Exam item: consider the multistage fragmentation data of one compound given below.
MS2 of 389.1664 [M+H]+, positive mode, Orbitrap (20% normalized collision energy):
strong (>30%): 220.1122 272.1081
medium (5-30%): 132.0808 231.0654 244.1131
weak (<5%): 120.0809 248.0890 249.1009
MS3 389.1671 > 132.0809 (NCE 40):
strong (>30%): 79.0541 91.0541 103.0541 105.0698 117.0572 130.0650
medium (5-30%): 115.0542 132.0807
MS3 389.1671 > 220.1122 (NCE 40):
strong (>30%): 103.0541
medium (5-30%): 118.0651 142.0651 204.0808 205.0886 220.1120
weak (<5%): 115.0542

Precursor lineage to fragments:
C24H22FN2O2+ -(C15H12FNO2)-> C9H10N+
C24H22FN2O2+ -(C8H8FNO2)-> C16H14N+
formula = C24H21FN2O2
smiles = O=C(COc1ccc(F)cc1)NCC(c1ccccc1)c1c[nH]c2ccccc12
